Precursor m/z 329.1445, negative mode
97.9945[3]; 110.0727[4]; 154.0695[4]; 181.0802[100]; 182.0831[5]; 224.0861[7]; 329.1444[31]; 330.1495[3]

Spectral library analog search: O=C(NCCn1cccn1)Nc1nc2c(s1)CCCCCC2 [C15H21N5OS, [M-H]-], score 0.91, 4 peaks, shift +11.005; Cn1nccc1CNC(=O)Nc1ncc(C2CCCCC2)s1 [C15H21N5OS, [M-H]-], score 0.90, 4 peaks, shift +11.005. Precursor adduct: [M-H]-. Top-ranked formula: C17H22N4OS. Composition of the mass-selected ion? C17H21N4OS-. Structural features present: urea; pyridine; thiazole. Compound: 3-{4H,5H,6H,7H,8H,9H-cycloocta[d][1,3]thiazol-2-yl}-1-[2-(pyridin-2-yl)ethyl]urea. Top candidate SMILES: O=C(NCCc1ccccn1)Nc1nc2c(s1)CCCCCC2. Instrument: Bruker timsTOF Pro 2. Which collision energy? stepped 20/40/60 eV. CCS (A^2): 186.1.
